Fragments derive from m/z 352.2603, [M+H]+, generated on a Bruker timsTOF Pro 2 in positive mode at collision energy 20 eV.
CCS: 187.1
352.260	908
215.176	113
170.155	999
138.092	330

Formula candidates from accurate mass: C19H33N3O3 (+2.4 ppm), C13H34N7O2P (+5.3 ppm), C16H37N3O3S (-7.2 ppm); 17 CHNOPSFCl formulas within 10 ppm
What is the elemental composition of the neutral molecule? C19H33N3O3
Note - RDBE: 5
In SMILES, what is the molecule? CCC(NC(=O)C(C(C)C)N1CC(C)OC(C)C1)c1c(C)noc1C
